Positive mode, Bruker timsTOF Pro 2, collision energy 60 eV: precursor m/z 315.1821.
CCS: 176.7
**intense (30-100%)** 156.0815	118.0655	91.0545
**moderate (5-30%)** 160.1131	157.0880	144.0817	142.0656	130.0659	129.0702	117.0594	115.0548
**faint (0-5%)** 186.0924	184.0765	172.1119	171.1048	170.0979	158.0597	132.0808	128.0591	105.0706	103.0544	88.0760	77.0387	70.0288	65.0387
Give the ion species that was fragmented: [M+H]+. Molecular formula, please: C17H22N4O2. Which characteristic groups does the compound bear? amide; benzene ring; morpholine. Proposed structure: Cc1ccc(-n2nnc(C(=O)N3CCOCC3)c2C(C)C)cc1.
